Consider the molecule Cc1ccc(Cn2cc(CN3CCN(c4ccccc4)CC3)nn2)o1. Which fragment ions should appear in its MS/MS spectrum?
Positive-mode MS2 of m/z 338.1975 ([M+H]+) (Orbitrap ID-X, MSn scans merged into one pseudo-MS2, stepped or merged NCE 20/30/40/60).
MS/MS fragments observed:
41.039 (4, C3H5+), 43.018 (31), 65.039 (6, C5H5+), 67.054 (6, C5H7+), 95.049 (100, C6H7O+), 159.092 (3, C10H11N2+), 244.156 (9, C13H18N5+), 338.199 (2, C19H24N5O+)
